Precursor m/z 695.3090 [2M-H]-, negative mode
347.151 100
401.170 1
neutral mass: 348.1586
formula: C20H20N4O2
fragments: 347.151 C20H19N4O2-
rdbe: 13
instrument: Bruker timsTOF Pro 2
collision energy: 40 eV
ccs: 278.6
